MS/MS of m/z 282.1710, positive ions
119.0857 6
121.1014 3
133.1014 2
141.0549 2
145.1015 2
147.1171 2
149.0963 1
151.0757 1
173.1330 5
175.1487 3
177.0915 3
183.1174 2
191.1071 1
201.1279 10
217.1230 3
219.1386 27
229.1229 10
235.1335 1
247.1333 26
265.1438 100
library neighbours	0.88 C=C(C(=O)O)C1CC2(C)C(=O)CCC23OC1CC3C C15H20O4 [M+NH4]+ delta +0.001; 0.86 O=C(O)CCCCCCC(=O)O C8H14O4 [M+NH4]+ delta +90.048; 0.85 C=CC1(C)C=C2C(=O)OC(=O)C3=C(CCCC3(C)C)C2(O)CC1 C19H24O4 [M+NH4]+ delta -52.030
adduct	[M+NH4]+
formula	C15H20O4
fragments	265.1438 C15H21O4+, 247.1333 C15H19O3+, 229.1229 C15H17O2+, 219.1386 C14H19O2+, 201.1279 C14H17O+, 177.0915 C11H13O2+, 173.1330 C13H17+, 119.0857 C9H11+
class	Lipids and lipid-like molecules > Prenol lipids > Terpene lactones
smiles	C=C1C(=O)OCC1CC=C(C)CC1CC(C)C(=O)O1
name	(4R)-3-methylidene-4-[(E)-3-methyl-4-(4-methyl-5-oxooxolan-2-yl)but-2-enyl]oxolan-2-one
instrument	Orbitrap ID-X
collision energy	NCE 20%
